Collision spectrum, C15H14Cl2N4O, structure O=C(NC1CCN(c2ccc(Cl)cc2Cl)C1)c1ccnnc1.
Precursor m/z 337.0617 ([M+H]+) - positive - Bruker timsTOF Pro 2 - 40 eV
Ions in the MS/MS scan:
214.0189 100
171.9721 97
173.9876 59
212.0032 26
179.0500 18
164.0264 16
178.0419 16
107.0245 13
151.0192 10
109.0400 9
185.9880 8
148.0509 6
